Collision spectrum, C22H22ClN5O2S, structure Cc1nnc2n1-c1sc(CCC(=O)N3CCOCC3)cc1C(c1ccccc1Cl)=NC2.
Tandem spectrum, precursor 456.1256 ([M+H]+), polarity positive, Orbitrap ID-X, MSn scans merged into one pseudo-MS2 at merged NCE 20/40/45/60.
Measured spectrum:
dominant (30-100%): 327.047, 456.126
intermediate (5-30%): 70.029, 223.045, 222.037, 272.030, 57.045, 88.075
